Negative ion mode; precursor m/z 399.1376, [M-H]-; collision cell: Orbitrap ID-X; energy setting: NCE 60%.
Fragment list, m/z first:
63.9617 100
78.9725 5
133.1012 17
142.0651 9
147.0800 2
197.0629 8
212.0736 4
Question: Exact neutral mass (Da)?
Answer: 400.1457
Question: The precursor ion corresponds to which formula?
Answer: C21H23N2O4S-
Question: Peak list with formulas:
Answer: 212.0736 C10H14NO2S-, 197.0629 C10H13O2S-, 142.0651 C10H8N-, 133.1012 C10H13-, 78.9725 HNO2S-, 63.9617 O2S-
Question: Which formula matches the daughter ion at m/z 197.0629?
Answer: C10H13O2S-
Question: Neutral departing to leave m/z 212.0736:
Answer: C11H9NO2
Question: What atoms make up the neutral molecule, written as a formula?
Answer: C21H24N2O4S
Question: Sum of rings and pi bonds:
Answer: 11
Question: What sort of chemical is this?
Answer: Benzenoids > Benzene and substituted derivatives > Benzenesulfonamides
Question: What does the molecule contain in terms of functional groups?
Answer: carboxylic acid; sulfonamide; benzene ring; indole
Question: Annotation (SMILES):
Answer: Cc1cc(C)c(C)c(S(=O)(=O)NC(Cc2c[nH]c3ccccc23)C(=O)O)c1C
